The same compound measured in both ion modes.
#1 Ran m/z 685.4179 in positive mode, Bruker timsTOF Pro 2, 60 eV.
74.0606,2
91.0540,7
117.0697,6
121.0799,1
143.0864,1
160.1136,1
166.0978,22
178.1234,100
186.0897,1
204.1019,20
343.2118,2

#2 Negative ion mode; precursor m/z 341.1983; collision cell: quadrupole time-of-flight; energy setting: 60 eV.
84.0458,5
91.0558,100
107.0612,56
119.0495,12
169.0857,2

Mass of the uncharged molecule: 342.2053 from 685.4179 as [2M+H]+; 342.2056 from 341.1983 as [M-H]-.
{"formula": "C19H26N4O2", "fragments": "from the [M-H]- precursor, 119.0495 C8H7O-; 107.0612 C6H7N2-; 91.0558 C7H7-; 84.0458 C4H6NO-", "smiles": "C(CCNC(=O)N1CCOC(Cc2ccccc2)C1)c1cn[nH]c1C"}
